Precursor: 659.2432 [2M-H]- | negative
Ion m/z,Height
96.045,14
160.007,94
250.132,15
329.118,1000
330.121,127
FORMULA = C14H22N2O5S
RDBE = 5
GROUPS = amide; sulfonamide; furan
SMILES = CNS(=O)(=O)c1ccc(C(=O)NC2CC(C)(C)OC2(C)C)o1
INSTRUMENT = Bruker timsTOF Pro 2
COLLISION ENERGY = 40 eV
CCS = 240.8
